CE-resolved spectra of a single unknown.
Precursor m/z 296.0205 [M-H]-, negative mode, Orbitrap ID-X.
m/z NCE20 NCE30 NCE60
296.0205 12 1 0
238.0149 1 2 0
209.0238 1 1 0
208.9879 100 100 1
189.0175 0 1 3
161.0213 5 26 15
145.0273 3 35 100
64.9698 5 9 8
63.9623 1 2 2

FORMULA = C10H10F3NO4S
SMILES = c1cc(C(F)(F)F)ccc1S(=O)(=O)N(C)CC(=O)O
